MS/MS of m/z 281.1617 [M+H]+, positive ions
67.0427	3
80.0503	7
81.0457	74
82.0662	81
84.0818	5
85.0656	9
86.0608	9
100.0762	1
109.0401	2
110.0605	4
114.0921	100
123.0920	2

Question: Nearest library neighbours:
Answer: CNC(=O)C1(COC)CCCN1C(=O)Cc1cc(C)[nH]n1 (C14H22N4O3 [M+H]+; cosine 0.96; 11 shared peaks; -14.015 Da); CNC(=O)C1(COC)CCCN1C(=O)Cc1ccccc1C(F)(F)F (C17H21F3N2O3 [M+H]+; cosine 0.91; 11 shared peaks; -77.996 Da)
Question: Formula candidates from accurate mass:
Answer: C13H20N4O3 (+3.2 ppm), C8H21ClN8O (+6.2 ppm), C12H24O7 (+7.9 ppm); 13 CHNOPSFCl formulas within 10 ppm
Question: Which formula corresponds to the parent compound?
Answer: C13H20N4O3
Question: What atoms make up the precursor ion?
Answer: C13H21N4O3+
Question: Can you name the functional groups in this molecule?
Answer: amide; methoxy; pyrrolidine; pyrazole
Question: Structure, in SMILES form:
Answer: CNC(=O)C1(COC)CCCN1C(=O)Cc1ccn[nH]1
Question: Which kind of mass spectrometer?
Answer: Bruker timsTOF Pro 2
Question: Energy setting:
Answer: 60 eV
